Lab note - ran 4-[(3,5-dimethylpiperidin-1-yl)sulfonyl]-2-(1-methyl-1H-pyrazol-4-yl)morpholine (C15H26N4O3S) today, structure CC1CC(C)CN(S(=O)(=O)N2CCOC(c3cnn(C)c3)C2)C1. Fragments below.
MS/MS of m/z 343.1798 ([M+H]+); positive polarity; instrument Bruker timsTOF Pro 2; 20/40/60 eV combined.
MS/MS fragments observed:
**tall** 166.0981,343.1799,109.0764,136.0875,95.0605
**medium** 150.1033,112.1124,107.0608,111.0557,105.0449,83.0605,121.0738,279.2182,219.1164,148.0874,125.0713
